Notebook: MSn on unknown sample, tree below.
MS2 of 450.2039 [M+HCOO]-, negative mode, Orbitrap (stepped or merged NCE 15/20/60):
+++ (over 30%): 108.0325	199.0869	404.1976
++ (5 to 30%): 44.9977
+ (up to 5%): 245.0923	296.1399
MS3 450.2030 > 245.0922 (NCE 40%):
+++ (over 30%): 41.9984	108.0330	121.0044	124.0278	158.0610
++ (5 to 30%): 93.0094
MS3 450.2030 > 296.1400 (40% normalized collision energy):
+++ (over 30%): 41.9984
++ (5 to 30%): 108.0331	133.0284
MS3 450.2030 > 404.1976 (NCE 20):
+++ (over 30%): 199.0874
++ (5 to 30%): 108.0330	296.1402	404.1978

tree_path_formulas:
C25H28N3O5- -(C8H10O3)-> C17H18N3O2-
C25H28N3O5- -(CH2O2)-> C24H26N3O3-
{"formula": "C24H27N3O3", "smiles": "CC(C)(COCc1ccccc1)NC(=O)Nc1ccc(=O)n(Cc2ccccc2)c1"}
